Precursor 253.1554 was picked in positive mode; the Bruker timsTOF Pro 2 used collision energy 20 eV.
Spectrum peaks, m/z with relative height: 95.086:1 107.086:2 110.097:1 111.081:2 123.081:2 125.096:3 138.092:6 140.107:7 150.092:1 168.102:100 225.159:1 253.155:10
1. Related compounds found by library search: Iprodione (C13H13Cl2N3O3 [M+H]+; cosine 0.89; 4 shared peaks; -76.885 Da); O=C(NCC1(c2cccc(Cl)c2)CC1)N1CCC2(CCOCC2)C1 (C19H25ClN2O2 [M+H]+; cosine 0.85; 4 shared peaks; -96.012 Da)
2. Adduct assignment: [M+H]+
3. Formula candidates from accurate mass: C13H20N2O3 (+2.9 ppm), C12H25ClO3 (-4.4 ppm), C13H20F4 (-7.9 ppm); 10 CHNOPSFCl formulas within 10 ppm
4. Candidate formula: C13H20N2O3
5. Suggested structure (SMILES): CC1(C)CN(C(=O)C(=O)NC2CC2)C2COCC21
